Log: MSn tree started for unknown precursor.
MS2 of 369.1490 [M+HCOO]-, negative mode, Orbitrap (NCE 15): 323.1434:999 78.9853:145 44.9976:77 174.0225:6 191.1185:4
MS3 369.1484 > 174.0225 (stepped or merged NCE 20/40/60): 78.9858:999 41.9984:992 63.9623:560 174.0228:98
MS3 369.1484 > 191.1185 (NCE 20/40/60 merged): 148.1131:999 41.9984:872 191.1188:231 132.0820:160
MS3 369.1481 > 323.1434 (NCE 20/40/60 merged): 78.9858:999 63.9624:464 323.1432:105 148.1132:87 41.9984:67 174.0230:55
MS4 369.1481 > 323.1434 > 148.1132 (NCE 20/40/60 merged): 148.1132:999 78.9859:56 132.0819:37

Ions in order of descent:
C17H25N2O5S- -(C11H17NO2)-> C6H8NO3S-
C17H25N2O5S- -(C6H10O4S)-> C11H15N2O-
C17H25N2O5S- -(CH2O2)-> C16H23N2O3S- -(C6H9NO3S)-> C10H14N-
Formula	C16H24N2O3S
Smiles	CC(C)(C)c1ccc(NC(=O)N2CCC(S(C)(=O)=O)C2)cc1
